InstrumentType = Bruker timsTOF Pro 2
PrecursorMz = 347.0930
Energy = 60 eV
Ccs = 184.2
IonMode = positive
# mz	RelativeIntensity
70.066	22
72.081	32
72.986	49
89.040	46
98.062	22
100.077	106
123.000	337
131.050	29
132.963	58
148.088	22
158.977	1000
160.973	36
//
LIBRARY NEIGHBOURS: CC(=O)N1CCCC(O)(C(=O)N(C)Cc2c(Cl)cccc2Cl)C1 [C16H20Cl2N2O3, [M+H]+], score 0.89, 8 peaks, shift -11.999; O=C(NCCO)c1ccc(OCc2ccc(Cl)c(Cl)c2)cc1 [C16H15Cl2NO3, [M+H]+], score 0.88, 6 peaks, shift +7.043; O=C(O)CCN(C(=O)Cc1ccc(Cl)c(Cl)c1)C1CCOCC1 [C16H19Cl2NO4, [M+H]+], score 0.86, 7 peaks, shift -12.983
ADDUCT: [M+H]+
FORMULA: C15H20Cl2N2O3
FRAGMENTS: 158.977 C7H5Cl2+, 123.000 C7H4Cl+, 100.077 C5H10NO+, 89.040 C7H5+, 72.081 C4H10N+
DIAGNOSTIC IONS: 100.077 = methylene-morpholinium
RDBE: 6
SMILES: CN1CCOC(C(=O)N(CCO)Cc2ccc(Cl)c(Cl)c2)C1
